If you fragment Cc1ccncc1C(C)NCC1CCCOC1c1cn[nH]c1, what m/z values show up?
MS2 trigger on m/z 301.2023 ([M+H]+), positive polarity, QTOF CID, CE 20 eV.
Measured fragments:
abundant (above 30% of base peak) | 120.081,149.108
less abundant (5-30%) | 153.103,272.176,301.203
low abundance (below 5%) | 122.097
CCS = 171.4
